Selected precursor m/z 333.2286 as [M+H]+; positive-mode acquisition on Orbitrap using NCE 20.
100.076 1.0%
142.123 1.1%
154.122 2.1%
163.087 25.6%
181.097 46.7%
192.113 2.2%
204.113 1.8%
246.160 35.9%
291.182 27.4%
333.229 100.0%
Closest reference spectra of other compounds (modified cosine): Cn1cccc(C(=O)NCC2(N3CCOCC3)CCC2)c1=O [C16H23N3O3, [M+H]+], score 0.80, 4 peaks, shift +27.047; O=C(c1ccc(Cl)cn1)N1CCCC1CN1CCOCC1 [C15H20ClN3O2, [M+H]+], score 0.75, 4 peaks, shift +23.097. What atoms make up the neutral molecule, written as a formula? C18H28N4O2. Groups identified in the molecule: amide, tertiary amine, morpholine, pyrrolidine, pyrazole. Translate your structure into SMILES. n1c(C(=O)N2CC(C)C(N3CCOCC3)C2)c2c(n1C)CCCC2.
